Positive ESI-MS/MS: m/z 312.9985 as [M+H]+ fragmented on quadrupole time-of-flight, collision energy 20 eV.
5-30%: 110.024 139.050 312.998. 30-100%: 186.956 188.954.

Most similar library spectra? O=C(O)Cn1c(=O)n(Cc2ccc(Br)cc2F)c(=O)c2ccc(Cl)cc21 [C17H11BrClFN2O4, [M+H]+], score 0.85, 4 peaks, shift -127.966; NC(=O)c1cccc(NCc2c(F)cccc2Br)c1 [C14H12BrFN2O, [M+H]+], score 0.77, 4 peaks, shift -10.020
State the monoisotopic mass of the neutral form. 311.9910
Suggest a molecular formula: C12H10BrFN2O2
MS2 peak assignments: 186.956 C7H5BrF+; 139.050 C6H7N2O2+; 110.024 C5H4NO2+
For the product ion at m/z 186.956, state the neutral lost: C5H6N2O2
How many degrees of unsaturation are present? 8
SMILES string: Cc1cc(C(=O)NCc2cc(Br)ccc2F)on1
